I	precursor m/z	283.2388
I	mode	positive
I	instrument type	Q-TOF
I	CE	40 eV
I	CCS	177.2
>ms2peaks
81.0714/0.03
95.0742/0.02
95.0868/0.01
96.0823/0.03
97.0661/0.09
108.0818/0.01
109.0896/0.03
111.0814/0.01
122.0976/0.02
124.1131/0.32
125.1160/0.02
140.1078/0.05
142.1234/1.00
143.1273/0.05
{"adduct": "[M+H]+", "formula": "C16H30N2O2", "smiles": "CC(O)C1CCN(CC(=O)NC2CCCCC2C)CC1"}
